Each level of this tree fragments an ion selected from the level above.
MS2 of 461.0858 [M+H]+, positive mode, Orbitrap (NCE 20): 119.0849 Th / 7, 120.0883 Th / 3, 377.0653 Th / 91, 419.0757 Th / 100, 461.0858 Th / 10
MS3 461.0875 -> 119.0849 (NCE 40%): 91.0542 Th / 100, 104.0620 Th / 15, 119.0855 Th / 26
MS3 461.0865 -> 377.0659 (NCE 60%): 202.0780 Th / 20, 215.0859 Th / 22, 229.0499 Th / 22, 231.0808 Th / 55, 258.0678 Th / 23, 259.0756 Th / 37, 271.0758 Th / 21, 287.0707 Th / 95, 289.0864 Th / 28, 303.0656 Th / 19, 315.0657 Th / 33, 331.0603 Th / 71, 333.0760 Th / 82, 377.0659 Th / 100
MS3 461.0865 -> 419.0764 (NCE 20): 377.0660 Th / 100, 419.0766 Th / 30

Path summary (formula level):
C25H17O9+ -(C4H4O2)-> C21H13O7+
C25H17O9+ -(C2H2O)-> C23H15O8+
FORMULA	C25H16O9
SMILES	CC(=O)Oc1ccc2c(c1)Oc1cc(OC(C)=O)ccc1C21OC(=O)c2cc(C(=O)O)ccc21
NAME	5-Carboxyfluorescein diacetate
